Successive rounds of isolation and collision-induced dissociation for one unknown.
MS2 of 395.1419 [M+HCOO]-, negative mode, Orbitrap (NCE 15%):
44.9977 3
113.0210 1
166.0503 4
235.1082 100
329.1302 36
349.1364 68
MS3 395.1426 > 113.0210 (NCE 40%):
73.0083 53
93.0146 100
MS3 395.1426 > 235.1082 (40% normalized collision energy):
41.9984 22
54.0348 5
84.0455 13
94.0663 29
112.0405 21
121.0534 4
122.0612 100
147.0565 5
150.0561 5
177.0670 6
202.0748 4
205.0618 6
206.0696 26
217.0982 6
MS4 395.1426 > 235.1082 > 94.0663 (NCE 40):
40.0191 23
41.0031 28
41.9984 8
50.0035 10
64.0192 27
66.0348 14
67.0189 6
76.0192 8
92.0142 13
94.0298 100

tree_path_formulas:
C19H21F2N2O5- -(C13H18N2O5)-> C6H3F2-
C19H21F2N2O5- -(C7H6F2O2)-> C12H15N2O3- -(C6H7NO3)-> C6H8N-
{"formula": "C18H20F2N2O3", "smiles": "CCc1cc(C(=O)NC(CC)C(O)c2c(F)cccc2F)cc(=O)[nH]1"}
